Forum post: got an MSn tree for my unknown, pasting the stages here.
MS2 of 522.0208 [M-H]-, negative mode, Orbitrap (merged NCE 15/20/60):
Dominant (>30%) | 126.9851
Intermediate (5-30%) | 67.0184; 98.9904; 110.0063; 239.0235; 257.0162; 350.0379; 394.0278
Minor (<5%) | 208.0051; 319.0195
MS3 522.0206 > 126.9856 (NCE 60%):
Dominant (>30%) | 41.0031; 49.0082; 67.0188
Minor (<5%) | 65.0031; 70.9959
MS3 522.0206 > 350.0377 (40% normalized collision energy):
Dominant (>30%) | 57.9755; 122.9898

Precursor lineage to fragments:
C19H16N5O7S3- -(C14H13N5O5S2)-> C5H3O2S-
- Elemental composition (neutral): C19H17N5O7S3
- Class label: Organoheterocyclic compounds > Lactams > Beta lactams
- Connectivity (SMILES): CON=C(C(=O)NC1C(=O)N2C(C(=O)O)=C(CSC(=O)c3ccco3)CSC12)c1csc(N)n1
- Can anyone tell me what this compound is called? Ceftiofur
